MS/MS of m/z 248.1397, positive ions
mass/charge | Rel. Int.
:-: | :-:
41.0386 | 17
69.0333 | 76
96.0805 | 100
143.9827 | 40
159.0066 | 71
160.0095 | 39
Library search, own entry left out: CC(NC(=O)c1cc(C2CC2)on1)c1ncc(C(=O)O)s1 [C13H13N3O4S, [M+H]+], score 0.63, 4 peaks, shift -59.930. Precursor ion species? [M+H-H2O]+. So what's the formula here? C13H19N3O3. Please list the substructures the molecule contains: amide, alcohol, piperidine. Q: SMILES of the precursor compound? Cc1noc(CC2(O)CCCN(C(=O)C3CC3)C2)n1. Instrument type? Orbitrap ID-X. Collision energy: NCE 60%.
